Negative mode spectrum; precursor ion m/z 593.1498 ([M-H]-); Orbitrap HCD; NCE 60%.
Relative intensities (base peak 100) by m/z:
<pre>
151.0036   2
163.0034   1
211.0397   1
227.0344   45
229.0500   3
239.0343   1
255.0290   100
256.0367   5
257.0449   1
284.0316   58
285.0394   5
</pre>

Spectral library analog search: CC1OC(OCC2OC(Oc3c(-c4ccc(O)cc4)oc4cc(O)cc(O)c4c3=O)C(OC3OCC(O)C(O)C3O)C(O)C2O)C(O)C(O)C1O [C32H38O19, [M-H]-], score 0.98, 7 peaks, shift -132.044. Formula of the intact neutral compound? C27H30O15. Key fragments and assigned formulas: 284.0316 C15H8O6-; 256.0367 C14H8O5-; 255.0290 C14H7O5-. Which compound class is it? Phenylpropanoids and polyketides > Flavonoids > Flavonoid glycosides. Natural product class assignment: Shikimates and Phenylpropanoids > Flavonoids > Flavonols. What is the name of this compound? kaempferol 3-neohesperidoside. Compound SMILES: CC1OC(OC2C(Oc3c(-c4ccc(O)cc4)oc4cc(O)cc(O)c4c3=O)OC(CO)C(O)C2O)C(O)C(O)C1O.
